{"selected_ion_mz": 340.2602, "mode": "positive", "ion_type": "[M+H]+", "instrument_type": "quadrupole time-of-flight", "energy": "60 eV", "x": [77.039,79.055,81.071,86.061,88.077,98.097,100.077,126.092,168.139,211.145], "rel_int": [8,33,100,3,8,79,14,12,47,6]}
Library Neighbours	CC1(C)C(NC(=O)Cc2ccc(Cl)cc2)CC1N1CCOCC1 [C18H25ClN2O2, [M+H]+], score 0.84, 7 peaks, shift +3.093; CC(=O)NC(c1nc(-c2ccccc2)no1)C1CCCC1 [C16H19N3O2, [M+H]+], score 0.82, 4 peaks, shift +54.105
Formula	C18H33N3O3
Smiles	C1CCCC(N2CCOCC2)C1NC(=O)NC1CCC(OC)CC1
Name	3-(4-methoxycyclohexyl)-1-[2-(morpholin-4-yl)cyclohexyl]urea
